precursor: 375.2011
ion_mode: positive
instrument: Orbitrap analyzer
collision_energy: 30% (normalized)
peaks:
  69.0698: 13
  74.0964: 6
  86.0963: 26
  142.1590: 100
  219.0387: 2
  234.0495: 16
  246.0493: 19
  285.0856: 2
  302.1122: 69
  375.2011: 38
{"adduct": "[M+H]+", "neutral_mass": "374.1940", "neutral_losses": "C4H11N (diethylamine) to 302.1122", "formula": "C20H27FN4S", "smiles": "CCN(CC)CCCC(C)Nc1c(C#N)c(SC)nc2ccc(F)cc12"}
